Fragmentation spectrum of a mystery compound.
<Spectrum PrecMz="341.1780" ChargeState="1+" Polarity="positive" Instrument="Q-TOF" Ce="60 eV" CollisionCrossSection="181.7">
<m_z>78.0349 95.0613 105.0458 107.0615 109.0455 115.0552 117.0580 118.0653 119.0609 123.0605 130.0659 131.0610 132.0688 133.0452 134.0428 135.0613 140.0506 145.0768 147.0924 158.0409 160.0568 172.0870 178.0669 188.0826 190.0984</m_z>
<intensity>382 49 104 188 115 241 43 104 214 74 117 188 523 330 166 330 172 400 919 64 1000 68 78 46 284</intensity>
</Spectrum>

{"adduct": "[M+H]+", "formula": "C19H21FN4O", "smiles": "O=C(NC1CCN(c2ccccn2)C1)N1CCc2cc(F)ccc2C1"}
